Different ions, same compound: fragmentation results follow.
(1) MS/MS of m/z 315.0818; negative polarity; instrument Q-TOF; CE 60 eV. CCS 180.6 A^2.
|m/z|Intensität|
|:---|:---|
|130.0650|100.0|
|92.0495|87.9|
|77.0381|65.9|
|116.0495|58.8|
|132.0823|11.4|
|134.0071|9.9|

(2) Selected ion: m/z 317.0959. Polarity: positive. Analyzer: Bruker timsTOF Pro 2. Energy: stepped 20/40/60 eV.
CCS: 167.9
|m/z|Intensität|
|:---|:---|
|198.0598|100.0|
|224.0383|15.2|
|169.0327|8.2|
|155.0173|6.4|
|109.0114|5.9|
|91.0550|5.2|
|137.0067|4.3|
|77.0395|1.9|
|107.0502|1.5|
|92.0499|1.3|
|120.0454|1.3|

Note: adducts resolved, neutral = 316.0891 from 315.0818 as [M-H]-, 316.0886 from 317.0959 as [M+H]+.
formula: C16H16N2O3S
fragments: from the [M-H]- precursor, 132.0823 C9H10N-; 130.0650 C9H8N-; 116.0495 C8H6N-; 92.0495 C6H6N-; 77.0381 C6H5-
smiles: c1cccc2c1S(=O)(=O)CCN(C(=O)Nc1ccccc1)C2
